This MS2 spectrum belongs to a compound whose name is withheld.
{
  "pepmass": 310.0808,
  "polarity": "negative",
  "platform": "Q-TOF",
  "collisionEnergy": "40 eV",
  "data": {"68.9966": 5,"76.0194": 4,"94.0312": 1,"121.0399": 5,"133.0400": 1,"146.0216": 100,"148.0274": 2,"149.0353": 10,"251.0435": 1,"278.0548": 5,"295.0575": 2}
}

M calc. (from [M-H]-): 310.0808 + 1.0073 = 311.0881 Da
Accurate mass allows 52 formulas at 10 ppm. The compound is C14H12F3N3O2 (-0.3 ppm, 9 rings plus double bonds).
Fragments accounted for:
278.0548 C13H7F3N3O-, loss of methanol (CH4O)
149.0353 C7H5N2O2-, loss of C7H6F3N
146.0216 C6H3F3N-, loss of C8H8N2O2
121.0399 C6H5N2O-, loss of C8H6F3NO
76.0194 C5H2N-, loss of C9H9F3N2O2
68.9966 CF3-, loss of C13H11N3O2
Match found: C14H12F3N3O2 / COc1ncc(C)cc1NC(=O)c1ccc(C(F)(F)F)nc1
